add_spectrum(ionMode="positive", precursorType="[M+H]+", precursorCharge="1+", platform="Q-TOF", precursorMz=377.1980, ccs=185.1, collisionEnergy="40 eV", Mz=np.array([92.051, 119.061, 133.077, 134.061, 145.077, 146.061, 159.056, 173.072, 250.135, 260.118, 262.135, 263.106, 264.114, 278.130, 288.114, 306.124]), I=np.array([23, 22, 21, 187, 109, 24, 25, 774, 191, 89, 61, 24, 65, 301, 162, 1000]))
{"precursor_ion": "C22H25N4O2+", "formula": "C22H24N4O2", "smiles": "Cc1cccc(NCc2cc(=O)n3cccc(C)c3n2)c1C(=O)N1CCCC1"}
